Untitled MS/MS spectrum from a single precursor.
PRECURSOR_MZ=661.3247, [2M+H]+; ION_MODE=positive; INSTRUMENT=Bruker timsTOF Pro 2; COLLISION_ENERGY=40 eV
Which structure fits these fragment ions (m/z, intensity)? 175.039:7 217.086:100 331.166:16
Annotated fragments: 331.166 C18H23N2O4+, 217.086 C13H13O3+, 175.039 C10H7O3+. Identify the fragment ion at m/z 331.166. C18H23N2O4+. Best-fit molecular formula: C18H22N2O4. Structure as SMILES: CCCOc1ccc2c(c1)OCC(C(=O)N1CCC(C(N)=O)C1)=C2.
